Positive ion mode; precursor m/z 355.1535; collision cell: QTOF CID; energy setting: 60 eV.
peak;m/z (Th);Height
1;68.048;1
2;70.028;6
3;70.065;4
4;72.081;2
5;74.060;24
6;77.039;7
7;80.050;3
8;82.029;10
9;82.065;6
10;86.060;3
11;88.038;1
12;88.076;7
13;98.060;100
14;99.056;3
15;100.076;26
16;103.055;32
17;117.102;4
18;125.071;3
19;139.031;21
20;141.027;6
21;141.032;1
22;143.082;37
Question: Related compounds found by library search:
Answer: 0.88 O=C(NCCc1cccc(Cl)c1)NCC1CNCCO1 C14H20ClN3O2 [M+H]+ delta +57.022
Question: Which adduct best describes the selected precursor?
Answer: [M+H]+
Question: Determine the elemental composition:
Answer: C16H23ClN4O3
Question: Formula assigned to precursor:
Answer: C16H24ClN4O3+
Question: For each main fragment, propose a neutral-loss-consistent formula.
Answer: 143.082 C6H11N2O2+; 139.031 C8H8Cl+; 103.055 C8H7+; 100.076 C5H10NO+; 98.060 C5H8NO+; 88.076 C4H10NO+; 82.029 C4H4NO+; 74.060 C3H8NO+
Question: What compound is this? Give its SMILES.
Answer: CNC(=O)NCC1CN(C(=O)NCCc2cccc(Cl)c2)CCO1
